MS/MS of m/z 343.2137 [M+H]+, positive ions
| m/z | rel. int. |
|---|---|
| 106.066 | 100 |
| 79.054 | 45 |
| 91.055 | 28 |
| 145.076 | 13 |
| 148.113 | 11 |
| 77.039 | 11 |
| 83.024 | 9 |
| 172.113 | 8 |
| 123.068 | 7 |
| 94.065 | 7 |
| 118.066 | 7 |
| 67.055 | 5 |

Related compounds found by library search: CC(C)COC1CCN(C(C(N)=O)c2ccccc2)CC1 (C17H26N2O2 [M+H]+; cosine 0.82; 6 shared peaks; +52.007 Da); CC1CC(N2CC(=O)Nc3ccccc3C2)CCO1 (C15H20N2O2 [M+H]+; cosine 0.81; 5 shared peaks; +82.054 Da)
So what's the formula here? C19H26N4O2
SMILES: Cc1noc(C2CCCN(C(C(=O)NC(C)C)c3ccccc3)C2)n1
Instrument: Bruker timsTOF Pro 2
Which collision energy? 60 eV
CCS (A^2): 183.6
